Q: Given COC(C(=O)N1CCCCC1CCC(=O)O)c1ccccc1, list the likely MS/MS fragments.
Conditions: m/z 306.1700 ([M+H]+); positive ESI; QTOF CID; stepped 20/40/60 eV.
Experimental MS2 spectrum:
masses = np.array([77.039, 79.054, 81.070, 82.065, 91.054, 95.086, 106.065, 110.060, 110.097, 120.081, 121.065, 123.080, 138.092, 156.102, 246.149, 274.144])
heights = np.array([2, 5, 7, 7, 34, 6, 8, 5, 6, 4, 6, 3, 44, 42, 100, 11])
